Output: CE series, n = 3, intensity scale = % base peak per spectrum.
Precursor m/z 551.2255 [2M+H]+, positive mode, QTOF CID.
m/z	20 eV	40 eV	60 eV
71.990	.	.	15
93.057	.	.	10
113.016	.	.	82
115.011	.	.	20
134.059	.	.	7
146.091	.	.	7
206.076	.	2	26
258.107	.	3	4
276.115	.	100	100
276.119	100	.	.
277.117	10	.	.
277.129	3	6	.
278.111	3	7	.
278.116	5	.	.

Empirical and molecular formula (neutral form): C14H17N3OS. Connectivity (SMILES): CC(C)C(=O)Nc1ccc(Sc2nccn2C)cc1.
